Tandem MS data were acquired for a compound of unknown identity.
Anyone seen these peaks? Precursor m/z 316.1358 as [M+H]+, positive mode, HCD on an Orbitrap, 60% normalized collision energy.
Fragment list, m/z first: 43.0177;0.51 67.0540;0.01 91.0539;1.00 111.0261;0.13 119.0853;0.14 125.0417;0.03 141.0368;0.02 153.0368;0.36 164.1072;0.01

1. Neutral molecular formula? C18H21NO2S
2. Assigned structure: N(CCc1ccc(C(C)=O)s1)C(=O)C(CC)c1ccccc1
3. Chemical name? N-(2-(5-acetylthiophen-2-yl)ethyl)-2-phenylbutanamide
